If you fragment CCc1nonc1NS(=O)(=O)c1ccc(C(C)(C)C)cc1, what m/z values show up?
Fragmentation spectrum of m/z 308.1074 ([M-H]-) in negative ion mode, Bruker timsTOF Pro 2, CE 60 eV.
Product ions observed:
high: 221.0394,133.1025 [C10H13-],197.0276
mid: 63.9634 [O2S-],149.0980,197.0633 [C10H13O2S-],213.0574,133.0654
CCS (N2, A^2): 177.8
